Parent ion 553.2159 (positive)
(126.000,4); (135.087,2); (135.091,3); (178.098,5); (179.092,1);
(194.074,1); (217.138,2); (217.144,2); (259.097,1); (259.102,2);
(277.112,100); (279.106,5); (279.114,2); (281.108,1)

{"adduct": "[2M+H]+", "neutral_mass": "276.1045", "formula": "C13H16N4OS", "fragments": "277.112 C13H17N4OS+; 178.098 C9H12N3O+; 126.000 C5H4NOS+", "smiles": "Cc1nscc1C(=O)NCC1CCn2ccnc2C1", "instrument": "Bruker timsTOF Pro 2", "collision_energy": "20/40/60 eV combined", "ccs": "216.2"}
